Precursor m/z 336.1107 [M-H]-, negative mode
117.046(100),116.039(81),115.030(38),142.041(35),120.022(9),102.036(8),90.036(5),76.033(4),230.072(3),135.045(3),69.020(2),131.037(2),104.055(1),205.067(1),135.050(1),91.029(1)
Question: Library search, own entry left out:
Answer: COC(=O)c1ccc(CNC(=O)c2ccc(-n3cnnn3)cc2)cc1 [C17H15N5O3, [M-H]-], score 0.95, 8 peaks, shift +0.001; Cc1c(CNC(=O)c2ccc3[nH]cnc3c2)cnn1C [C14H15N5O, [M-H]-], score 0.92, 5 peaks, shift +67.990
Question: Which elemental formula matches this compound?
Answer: C17H15N5O3
Question: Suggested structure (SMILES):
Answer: COC(=O)c1ccc(CNC(=O)c2cccc(-n3cnnn3)c2)cc1
Question: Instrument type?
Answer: Bruker timsTOF Pro 2
Question: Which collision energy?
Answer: 60 eV
Question: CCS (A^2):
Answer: 187.2
